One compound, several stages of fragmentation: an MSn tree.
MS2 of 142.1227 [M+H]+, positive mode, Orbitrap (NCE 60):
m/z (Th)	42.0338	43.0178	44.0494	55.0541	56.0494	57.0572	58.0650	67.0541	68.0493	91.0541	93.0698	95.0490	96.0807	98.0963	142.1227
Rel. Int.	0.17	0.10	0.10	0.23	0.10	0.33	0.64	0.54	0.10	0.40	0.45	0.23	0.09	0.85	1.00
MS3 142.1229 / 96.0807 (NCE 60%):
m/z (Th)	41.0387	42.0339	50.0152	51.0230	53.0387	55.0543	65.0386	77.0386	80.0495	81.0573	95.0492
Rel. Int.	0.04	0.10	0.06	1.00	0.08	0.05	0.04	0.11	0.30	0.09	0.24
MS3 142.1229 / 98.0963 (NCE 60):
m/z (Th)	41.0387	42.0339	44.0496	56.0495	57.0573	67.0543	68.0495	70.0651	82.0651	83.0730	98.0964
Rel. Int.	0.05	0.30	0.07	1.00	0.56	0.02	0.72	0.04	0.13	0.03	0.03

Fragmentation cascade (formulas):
C8H16NO+, minus C2H6O gives C6H10N+
C8H16NO+, minus C2H4O gives C6H12N+
1. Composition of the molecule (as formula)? C8H15NO
2. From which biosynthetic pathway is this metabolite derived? Alkaloids > Ornithine alkaloids
3. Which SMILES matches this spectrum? CN1C2CCC1CC(O)C2
4. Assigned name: Tropine
5. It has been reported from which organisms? Duboisia myoporoides, Datura inoxia, Hyoscyamus albus, Datura stramonium and 23 more
